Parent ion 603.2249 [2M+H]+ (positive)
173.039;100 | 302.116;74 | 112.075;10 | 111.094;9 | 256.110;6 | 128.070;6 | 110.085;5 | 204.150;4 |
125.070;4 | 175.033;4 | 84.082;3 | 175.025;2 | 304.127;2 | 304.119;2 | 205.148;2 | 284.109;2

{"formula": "C12H19N3O4S", "rdbe": "5", "smiles": "C(=O)(O)C1CN(S(=O)(=O)c2c(C)nn(C)c2C)CC1C", "instrument": "Bruker timsTOF Pro 2", "collision_energy": "60 eV", "ccs": "228.1"}
